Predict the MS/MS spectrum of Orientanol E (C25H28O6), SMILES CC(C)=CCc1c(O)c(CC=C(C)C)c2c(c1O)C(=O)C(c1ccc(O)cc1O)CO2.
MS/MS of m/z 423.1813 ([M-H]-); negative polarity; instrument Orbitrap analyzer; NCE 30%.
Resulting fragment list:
strong (>30%): 161.0244 261.1485
medium (5-30%): 423.1797
weak (<5%): 192.0791 193.0867 286.0473
